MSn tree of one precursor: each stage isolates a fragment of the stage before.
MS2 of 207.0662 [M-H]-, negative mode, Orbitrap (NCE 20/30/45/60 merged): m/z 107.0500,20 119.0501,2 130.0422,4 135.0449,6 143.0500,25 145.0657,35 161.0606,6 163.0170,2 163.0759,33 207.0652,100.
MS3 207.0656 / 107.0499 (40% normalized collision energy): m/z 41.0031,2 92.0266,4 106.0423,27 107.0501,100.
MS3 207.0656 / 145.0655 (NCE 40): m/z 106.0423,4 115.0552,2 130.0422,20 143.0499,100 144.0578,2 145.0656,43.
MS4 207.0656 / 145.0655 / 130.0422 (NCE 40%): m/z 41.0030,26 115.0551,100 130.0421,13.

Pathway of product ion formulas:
C11H11O4-, minus C4H4O3 gives C7H7O-
C11H11O4-, minus CH2O3 gives C10H9O-, minus CH3 gives C9H6O-
Chemical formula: C11H12O4. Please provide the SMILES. O=C(O)c1ccc2c(c1O)CCCC2O.
